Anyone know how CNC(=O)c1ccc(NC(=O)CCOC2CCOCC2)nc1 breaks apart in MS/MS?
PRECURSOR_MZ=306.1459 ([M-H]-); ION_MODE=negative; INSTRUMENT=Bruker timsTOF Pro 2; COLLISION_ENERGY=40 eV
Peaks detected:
93.0461[0.10] "C5H5N2-"
147.0548[0.12] "C8H7N2O-"
150.0676[0.54] "C7H8N3O-"
174.0692[0.05] "C9H8N3O-"
204.0763[1.00] "C10H10N3O2-"
204.0830[0.35]
CCS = 179.7
